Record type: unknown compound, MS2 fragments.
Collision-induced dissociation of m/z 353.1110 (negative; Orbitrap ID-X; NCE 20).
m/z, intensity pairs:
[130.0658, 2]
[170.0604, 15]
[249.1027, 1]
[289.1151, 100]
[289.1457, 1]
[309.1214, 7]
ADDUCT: [M-H]-
FORMULA: C17H17F3N2O3
SMILES: c12ccccc1cc(C)n2CC(=O)N1CCC(C(=O)O)(C(F)(F)F)C1
